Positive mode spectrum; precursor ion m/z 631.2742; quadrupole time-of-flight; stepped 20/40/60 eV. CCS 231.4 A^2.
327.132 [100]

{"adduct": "[2M+Na]+", "formula": "C16H20N2O4", "precursor_ion": "C32H40N4NaO8+"}
